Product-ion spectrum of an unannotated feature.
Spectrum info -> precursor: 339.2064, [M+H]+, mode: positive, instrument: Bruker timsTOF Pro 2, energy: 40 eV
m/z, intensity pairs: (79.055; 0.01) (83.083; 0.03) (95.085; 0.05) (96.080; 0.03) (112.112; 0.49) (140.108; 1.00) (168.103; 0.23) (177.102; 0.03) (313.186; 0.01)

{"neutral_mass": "338.1994", "formula": "C21H26N2O2", "rdbe": "10", "groups": "amide; lactam; benzene ring", "smiles": "c1(CCNC(=O)CN2CCCCCCC2=O)ccc2ccccc2c1", "name": "N-[2-(naphthalen-2-yl)ethyl]-2-(2-oxoazocan-1-yl)acetamide"}
